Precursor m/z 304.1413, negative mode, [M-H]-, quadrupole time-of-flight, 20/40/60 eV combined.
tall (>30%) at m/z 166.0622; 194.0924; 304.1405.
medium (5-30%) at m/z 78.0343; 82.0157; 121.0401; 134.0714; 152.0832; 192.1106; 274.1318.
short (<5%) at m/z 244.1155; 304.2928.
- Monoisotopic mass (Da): 305.1488
- What's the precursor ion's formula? C14H18N5O3-
- Which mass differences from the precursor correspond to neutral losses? CH2O (formaldehyde) to 274.1318
- Predicted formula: C14H19N5O3
- RDB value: 8
- Functional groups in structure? amide, pyrazole
- Please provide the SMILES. CCn1cc(C(=O)NC2COCC2Oc2cn[nH]c2)c(C)n1
